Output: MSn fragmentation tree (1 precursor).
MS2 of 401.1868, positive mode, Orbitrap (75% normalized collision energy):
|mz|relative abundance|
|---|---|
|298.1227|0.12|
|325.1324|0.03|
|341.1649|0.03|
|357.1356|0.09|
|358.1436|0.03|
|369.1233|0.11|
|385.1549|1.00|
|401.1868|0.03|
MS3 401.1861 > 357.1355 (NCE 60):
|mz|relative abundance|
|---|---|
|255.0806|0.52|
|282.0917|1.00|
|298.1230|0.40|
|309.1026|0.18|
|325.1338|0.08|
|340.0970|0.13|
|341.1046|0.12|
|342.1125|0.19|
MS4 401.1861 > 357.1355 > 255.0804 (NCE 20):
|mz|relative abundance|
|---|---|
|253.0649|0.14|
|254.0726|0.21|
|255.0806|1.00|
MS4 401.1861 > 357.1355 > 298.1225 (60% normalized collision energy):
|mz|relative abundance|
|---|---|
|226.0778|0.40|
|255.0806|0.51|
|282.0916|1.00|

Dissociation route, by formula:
C25H25N2O3+ -(C2H6N)-> C23H19NO3+ -(C2H3O2)-> C21H16NO+
ADDUCT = [M]+
FORMULA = C25H25N2O3+
SMILES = COC(=O)c1ccccc1-c1c2ccc(=[N+](C)C)cc-2oc2cc(N(C)C)ccc12
NAME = TMRM
